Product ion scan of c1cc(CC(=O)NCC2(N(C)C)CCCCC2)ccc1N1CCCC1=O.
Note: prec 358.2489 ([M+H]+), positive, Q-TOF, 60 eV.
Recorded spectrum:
# mass/charge	abundance
67.0544	0.085
69.0338	0.047
91.0548	0.029
93.0705	0.039
95.0862	0.290
106.0657	0.233
112.1126	0.082
118.0659	0.034
119.0730	0.040
129.0708	0.020
131.0862	0.110
146.0966	0.048
174.0920	1.000
202.0866	0.154
CCS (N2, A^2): 187.4
